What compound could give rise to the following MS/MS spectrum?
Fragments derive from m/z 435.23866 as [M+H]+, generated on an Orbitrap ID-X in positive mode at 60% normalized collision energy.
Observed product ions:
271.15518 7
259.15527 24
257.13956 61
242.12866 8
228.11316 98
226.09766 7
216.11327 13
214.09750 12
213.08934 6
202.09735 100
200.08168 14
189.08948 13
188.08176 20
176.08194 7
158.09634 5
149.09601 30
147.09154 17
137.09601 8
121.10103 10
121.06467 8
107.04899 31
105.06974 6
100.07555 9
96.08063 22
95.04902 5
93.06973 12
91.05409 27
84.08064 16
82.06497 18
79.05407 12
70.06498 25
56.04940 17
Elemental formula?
C25H30N4O3
What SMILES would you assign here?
CC(C)c1ccc(OCC(=O)N2CCC(c3nn(C)c(=O)n3-c3ccccc3)CC2)cc1
